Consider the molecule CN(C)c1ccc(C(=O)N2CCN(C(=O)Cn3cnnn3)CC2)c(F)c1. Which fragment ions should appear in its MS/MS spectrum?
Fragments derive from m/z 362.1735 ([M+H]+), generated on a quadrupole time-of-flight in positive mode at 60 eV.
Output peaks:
strong (>30%): 166.067 [C9H9FNO+] 123.048 [C7H6FN+] 97.045 [C6H6F+]
medium (5-30%): 138.072 [C8H9FN+] 122.041 [C7H5FN+] 118.065 [C8H8N+] 117.058 110.051 109.045 [C7H6F+] 96.037 [C6H5F+] 95.030 [C6H4F+] 91.055 77.039 [C6H5+]
weak (<5%): 137.064 [C8H8FN+]
CCS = 179.5
